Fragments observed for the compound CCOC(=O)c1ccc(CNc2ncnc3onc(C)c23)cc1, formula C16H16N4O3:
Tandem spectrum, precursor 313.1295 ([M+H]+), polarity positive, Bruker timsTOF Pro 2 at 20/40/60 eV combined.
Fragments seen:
313.1301   100
107.0502   77
163.0761   53
135.0450   49
285.0986   36
77.0398   11
150.0560   10
91.0553   6
Collision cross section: 182.2
